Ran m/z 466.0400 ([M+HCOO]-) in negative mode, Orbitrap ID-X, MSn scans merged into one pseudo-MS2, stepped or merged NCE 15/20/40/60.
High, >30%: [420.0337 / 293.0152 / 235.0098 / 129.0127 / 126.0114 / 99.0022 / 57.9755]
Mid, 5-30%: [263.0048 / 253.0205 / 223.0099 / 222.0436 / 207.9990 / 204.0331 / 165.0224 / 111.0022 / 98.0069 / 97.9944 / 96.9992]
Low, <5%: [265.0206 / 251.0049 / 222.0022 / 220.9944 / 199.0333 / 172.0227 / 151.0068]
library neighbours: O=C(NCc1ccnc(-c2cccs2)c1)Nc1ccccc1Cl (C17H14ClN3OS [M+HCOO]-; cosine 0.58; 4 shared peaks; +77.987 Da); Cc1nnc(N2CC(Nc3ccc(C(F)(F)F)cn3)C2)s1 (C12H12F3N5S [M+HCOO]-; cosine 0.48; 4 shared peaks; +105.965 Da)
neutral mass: 421.0419
formula: C19H17Cl2N3O2S
precursor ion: C20H18Cl2N3O4S-
fragments: 293.0152 C13H10ClN2O2S-, 235.0098 C11H8ClN2S-, 57.9755 CNS-
smiles: O=C(CSc1ncc(CO)n1Cc1ccc(Cl)cc1)Nc1cccc(Cl)c1
